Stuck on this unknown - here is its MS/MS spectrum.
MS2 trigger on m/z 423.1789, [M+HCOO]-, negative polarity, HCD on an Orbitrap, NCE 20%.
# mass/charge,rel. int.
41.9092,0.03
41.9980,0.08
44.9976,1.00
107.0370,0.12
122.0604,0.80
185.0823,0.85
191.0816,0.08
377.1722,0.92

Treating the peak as [M+HCOO]- leaves a neutral of 423.1789 - 44.9982 = 378.1807 Da.
Against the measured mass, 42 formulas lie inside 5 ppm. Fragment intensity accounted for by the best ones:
C20H22N6O2 +0.7 ppm, 99%
C12H23F5N6O2 +1.1 ppm, 99%
C15H25F3N6S -1.7 ppm, 99%
C17H23FN6O3 -2.3 ppm, 99%
C12H26N8O4S +2.4 ppm, 99%
Result: C20H22N6O2 (+0.7 ppm, RDBE 13). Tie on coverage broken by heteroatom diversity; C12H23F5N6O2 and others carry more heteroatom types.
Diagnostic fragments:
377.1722 C20H21N6O2-, loss of formic acid from the adduct (CH2O2)
41.9980 CNO-, loss of C20H23N5O3; cyanate
Identified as COc1ccccc1NC(=O)NCCn1nc(-c2cnccn2)cc1C1CC1 (molecular formula C20H22N6O2).
